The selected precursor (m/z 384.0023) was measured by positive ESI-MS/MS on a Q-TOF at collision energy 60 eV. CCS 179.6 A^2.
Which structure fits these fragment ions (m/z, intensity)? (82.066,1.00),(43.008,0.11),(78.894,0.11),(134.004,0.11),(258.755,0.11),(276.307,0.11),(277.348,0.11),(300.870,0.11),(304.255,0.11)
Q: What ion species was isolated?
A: [M+H]+
Q: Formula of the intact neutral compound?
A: C14H14BrN3O3S
Q: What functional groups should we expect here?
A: lactam; nitrile; sulfonamide; benzene ring; piperidine; aryl bromide
Q: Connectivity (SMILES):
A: C12CNC(=O)C1CCCN2S(=O)(=O)c1cccc(Br)c1C#N
